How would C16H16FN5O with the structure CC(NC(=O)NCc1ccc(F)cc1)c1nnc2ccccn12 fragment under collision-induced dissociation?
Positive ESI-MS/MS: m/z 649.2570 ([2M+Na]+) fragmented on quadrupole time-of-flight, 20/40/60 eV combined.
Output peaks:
{"mz": [120.055,152.055,211.058,336.124], "i": [9,4,3,100], "label": ["C6H6N3+","","C9H8N4NaO+","C16H16FN5NaO+"]}
Ion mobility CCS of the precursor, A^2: 242.8
